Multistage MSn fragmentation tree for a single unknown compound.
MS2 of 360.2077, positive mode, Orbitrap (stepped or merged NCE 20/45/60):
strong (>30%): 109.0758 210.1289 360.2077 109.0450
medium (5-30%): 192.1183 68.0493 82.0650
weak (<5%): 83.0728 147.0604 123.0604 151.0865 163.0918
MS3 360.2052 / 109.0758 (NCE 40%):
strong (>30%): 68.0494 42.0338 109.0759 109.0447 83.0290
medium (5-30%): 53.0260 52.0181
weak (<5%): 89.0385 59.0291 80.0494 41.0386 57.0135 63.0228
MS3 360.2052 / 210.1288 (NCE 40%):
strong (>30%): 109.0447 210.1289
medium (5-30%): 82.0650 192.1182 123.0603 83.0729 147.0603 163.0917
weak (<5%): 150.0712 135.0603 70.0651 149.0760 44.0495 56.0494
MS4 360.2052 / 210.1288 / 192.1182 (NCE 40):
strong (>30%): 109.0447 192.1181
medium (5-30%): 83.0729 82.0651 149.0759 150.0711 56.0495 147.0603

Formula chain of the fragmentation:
C20H27FN3O2+, minus C14H18FNO2 gives C6H9N2+
C20H27FN3O2+, minus C8H10N2O gives C12H17FNO+, minus H2O gives C12H15FN+
{"adduct": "[M+H]+", "formula": "C20H26FN3O2", "smiles": "Cc1n[nH]c(C)c1CCC(=O)N1CCC(CO)(Cc2ccc(F)cc2)C1"}
